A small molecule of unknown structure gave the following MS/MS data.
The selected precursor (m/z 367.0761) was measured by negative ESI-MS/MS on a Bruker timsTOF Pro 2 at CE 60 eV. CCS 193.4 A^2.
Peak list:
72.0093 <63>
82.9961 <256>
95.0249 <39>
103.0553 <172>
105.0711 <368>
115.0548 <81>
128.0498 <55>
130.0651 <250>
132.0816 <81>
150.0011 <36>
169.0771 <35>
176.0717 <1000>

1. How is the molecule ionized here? [M-H]-
2. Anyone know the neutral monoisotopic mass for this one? 368.0831
3. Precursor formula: C19H15N2O4S-
4. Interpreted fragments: 176.0717 C10H10NO2-; 132.0816 C9H10N-; 130.0651 C9H8N-; 115.0548 C9H7-; 105.0711 C8H9-; 103.0553 C8H7-; 82.9961 C4H3S-; 72.0093 C2H2NO2-
5. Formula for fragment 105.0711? C8H9-
6. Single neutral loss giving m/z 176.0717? C9H5NO2S
7. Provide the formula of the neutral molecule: C19H16N2O4S
8. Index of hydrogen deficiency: 13
9. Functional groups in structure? carboxylic acid, amide, benzene ring, thiophene
10. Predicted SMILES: O=C(O)C1Cc2ccccc2CN1C(=O)Cc1coc(-c2cccs2)n1
